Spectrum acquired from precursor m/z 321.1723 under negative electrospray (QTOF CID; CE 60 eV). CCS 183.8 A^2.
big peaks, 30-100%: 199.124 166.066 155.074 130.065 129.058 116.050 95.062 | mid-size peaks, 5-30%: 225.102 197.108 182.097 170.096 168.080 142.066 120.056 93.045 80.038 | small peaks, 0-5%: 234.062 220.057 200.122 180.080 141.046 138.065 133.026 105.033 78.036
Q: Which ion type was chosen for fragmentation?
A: [M-H]-
Q: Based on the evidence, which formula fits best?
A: C19H22N4O
Q: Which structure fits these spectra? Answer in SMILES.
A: CCc1cc(C(=O)N2CCCCC2c2cc3ccccc3[nH]2)[nH]n1
